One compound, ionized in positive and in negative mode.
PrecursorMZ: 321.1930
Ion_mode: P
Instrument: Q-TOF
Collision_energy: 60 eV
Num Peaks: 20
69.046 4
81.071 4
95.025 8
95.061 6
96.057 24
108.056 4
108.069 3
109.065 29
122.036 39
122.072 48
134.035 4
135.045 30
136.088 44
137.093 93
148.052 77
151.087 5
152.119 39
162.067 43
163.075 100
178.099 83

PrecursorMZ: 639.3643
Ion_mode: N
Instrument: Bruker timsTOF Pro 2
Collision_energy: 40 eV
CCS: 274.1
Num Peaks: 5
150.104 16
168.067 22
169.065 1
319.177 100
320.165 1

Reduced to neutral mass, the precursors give 320.1857 from 321.1930 as [M+H]+; 320.1858 from 639.3643 as [2M-H]-.
Question: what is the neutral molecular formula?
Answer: C16H24N4O3
Question: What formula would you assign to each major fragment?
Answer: from the [M+H]+ precursor, 178.099 C9H12N3O+, 162.067 C8H8N3O+, 148.052 C7H6N3O+, 136.088 C7H10N3+, 122.036 C5H4N3O+
Question: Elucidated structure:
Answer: CC(C)(C)c1ncc(NC(=O)NC2CCC(C(=O)O)CC2)cn1
